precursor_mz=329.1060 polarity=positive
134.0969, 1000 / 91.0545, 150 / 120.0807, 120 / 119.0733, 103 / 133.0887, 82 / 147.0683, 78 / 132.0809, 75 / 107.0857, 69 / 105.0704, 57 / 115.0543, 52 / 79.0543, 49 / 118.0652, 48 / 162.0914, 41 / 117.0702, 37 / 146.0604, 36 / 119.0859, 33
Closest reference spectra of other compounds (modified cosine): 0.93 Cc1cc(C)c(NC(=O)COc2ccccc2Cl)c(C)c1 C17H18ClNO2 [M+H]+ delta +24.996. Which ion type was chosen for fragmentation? [M+H]+. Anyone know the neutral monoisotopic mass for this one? 328.0979. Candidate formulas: C11H17ClN8S (+0.6 ppm), C10H19Cl2FN6O (+1.8 ppm), C18H17ClN2O2 (+2.6 ppm), C9H10F2N10O2 (+9.4 ppm), C23H17Cl (-9.6 ppm); 71 CHNOPSFCl formulas within 10 ppm. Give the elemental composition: C18H17ClN2O2. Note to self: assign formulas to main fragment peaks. 134.0969 C9H12N+, 133.0887 C9H11N+, 132.0809 C9H10N+, 120.0807 C8H10N+, 119.0733 C8H9N+. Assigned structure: Cc1cc(C)c(NC(=O)COc2ccc(C#N)cc2Cl)c(C)c1. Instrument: Bruker timsTOF Pro 2. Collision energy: 60 eV. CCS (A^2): 181.3.
